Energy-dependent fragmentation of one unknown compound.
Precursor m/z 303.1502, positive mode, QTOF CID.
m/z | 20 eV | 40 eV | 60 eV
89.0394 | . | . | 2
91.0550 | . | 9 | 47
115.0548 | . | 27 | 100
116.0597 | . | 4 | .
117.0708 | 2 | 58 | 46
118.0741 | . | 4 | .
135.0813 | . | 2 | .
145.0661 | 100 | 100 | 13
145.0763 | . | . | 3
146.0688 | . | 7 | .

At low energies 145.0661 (C10H9O+) dominates the spectrum; 115.0548 (C9H7+) does so at high energies.
Adduct	[M+H]+
Fragments	145.0661 C10H9O+; 117.0708 C9H9+; 115.0548 C9H7+; 91.0550 C7H7+
Formula	C20H18N2O
Smiles	N#Cc1cccc(C2(NC(=O)c3ccc4c(c3)CCC4)CC2)c1
